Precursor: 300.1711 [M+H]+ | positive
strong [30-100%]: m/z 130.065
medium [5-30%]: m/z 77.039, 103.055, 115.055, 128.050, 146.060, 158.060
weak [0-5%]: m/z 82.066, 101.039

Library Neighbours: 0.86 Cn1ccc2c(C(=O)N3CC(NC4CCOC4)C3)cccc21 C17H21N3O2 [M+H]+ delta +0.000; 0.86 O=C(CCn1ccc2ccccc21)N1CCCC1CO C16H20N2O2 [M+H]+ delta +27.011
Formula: C17H21N3O2
Smiles: CCC(=O)NC1CCN(Cc2cc(=O)[nH]c3ccccc23)C1
Instrument: Bruker timsTOF Pro 2
Collision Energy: 60 eV
Ccs: 173.1
